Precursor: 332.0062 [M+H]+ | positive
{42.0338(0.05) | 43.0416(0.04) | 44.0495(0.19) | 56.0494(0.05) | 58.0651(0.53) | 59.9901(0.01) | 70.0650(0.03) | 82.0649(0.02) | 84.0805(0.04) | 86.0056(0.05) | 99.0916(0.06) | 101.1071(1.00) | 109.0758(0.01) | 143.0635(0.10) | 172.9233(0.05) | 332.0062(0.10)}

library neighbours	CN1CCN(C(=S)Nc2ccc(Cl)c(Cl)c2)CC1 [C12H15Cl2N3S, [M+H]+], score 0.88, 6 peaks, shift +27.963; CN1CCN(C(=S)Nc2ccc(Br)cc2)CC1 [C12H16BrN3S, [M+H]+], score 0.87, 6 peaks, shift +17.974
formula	C11H14BrN3O2S
smiles	CN1CCN(C(=S)NC(=O)c2ccc(Br)o2)CC1
instrument	Orbitrap ID-X, MSn scans merged into one pseudo-MS2
collision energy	stepped or merged NCE 15/20/40/60
